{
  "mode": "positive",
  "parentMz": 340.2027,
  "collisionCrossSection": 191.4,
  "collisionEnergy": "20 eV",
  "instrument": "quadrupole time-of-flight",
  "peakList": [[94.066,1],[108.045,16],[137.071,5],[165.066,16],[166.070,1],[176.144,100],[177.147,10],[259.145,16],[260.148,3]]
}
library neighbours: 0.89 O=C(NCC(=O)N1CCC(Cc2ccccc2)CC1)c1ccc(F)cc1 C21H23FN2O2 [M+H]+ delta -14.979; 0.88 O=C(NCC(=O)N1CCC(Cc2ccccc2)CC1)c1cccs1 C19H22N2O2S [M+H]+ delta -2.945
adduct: [M+H]+
candidate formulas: C20H25N3O2 (+2.2 ppm), C10H23F2N9O2 (+3.4 ppm), C14H27F2N3O4 (-4.5 ppm); 29 CHNOPSFCl formulas within 10 ppm
formula: C20H25N3O2
fragments: 259.145 C15H19N2O2+, 176.144 C12H18N+, 165.066 C8H9N2O2+, 137.071 C7H9N2O+, 108.045 C6H6NO+
smiles: Cn1cccc1C(=O)NCC(=O)N1CCC(Cc2ccccc2)CC1
